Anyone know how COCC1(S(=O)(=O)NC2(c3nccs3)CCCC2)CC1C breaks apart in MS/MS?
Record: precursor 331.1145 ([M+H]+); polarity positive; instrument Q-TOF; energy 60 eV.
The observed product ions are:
'67.056' '3' [C5H7+]
'86.007' '95' [C3H4NS+]
'91.056' '2'
'98.007' '22' [C4H4NS+]
'118.066' '9'
'119.074' '4'
'123.015' '13' [C6H5NS+]
'124.022' '24' [C6H6NS+]
'136.023' '11' [C7H6NS+]
'137.031' '14' [C7H7NS+]
'150.038' '18' [C8H8NS+]
'152.054' '100' [C8H10NS+]
